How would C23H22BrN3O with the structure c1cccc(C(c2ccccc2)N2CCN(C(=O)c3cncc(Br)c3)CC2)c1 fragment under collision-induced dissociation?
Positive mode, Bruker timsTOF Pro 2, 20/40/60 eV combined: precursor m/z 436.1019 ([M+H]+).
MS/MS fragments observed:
152.062 124
165.071 116 C13H9+
167.086 999 C13H11+
Collision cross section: 263.4
